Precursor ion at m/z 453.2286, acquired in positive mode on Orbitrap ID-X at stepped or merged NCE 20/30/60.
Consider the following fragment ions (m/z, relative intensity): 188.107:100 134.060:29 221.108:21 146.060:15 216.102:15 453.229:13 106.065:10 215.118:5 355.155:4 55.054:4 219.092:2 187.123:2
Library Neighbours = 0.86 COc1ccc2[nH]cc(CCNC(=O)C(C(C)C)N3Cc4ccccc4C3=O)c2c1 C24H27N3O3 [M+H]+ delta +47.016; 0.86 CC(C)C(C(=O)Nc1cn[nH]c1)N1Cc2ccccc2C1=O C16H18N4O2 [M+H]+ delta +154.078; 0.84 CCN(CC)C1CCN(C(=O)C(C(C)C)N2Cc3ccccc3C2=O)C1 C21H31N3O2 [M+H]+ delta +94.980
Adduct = [M+H]+
Formula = C28H28N4O2
Rdbe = 17
Smiles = c12ccccc1[nH]c(C(Cc1ccccc1)NC(=O)C(C(C)C)N1Cc3ccccc3C1=O)n2
